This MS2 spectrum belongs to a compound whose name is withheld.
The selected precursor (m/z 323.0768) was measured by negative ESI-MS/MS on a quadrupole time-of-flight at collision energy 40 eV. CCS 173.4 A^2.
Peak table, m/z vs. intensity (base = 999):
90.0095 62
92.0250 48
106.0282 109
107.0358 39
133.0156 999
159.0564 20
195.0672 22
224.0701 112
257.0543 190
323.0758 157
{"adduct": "[M-H]-", "formula": "C14H11F3N4O2", "smiles": "N#Cc1cnn(C(=O)c2ccc(COCC(F)(F)F)cc2)c1N"}
